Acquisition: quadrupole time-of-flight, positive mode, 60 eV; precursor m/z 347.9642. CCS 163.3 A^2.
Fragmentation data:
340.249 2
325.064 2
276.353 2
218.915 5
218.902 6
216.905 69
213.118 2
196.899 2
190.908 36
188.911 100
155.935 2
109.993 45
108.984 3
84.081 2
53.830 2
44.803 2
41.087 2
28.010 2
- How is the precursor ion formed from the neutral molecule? [M+H]+
- So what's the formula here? C12H11BrClNO4
- Can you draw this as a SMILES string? O=C(O)C1CN(C(=O)c2ccc(Br)cc2Cl)CCO1
